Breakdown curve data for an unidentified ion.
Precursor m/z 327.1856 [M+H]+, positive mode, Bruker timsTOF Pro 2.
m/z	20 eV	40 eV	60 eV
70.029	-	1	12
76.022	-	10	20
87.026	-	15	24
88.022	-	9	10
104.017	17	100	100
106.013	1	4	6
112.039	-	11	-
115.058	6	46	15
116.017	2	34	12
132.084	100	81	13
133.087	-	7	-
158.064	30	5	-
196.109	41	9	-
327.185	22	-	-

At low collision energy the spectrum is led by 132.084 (C6H14NS+); at high energy, 104.017 (C3H6NOS+) takes over.
Fragment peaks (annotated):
196.109 C9H14N3O2+, 158.064 C7H12NOS+, 132.084 C6H14NS+, 116.017 C4H6NOS+, 115.058 C6H11S+, 104.017 C3H6NOS+, 87.026 C4H7S+, 76.022 C2H6NS+
What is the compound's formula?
C15H26N4O2S
Resolved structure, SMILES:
CC(C)c1noc(CCCNC(=O)N2CCSCCC2C)n1
